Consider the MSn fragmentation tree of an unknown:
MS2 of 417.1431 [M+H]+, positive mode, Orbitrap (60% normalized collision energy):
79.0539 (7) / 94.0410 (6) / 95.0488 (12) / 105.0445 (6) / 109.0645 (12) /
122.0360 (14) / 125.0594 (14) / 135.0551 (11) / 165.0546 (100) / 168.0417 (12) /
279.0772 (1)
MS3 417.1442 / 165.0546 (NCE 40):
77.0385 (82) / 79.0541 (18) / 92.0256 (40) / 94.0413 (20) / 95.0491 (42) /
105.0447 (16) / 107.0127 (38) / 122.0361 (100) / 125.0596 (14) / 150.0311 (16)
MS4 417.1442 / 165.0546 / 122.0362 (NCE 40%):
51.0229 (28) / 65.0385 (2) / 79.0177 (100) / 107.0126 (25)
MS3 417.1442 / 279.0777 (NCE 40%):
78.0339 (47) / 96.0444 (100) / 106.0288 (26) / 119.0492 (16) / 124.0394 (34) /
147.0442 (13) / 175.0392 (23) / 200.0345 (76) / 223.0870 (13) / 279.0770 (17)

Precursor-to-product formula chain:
C24H21N2O5+, minus C15H12N2O2 gives C9H9O3+, minus C2H3O gives C7H6O2+
C24H21N2O5+, minus C8H10O2 gives C16H11N2O3+
1. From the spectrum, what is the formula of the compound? C24H20N2O5
2. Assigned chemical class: Organooxygen compounds
3. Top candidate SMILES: COc1ccc(OC)c(C(=O)c2oc3cc(NC(=O)c4ccccn4)ccc3c2C)c1
